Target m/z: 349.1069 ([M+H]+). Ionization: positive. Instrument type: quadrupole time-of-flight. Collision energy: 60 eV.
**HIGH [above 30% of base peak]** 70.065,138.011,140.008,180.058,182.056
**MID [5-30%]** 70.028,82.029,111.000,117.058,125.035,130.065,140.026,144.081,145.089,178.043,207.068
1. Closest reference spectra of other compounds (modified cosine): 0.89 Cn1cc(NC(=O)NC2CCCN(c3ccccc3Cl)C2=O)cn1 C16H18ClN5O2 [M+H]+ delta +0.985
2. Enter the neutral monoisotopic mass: 348.0989
3. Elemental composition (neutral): C16H17ClN4O3
4. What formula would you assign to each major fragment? 180.058 C10H11ClN+, 144.081 C10H10N+, 138.011 C7H5ClN+, 125.035 C5H5N2O2+, 70.065 C4H8N+
5. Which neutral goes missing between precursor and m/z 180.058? C6H7N3O3
6. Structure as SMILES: Cc1cc(NC(=O)NC2CCCN(c3ccccc3Cl)C2=O)on1
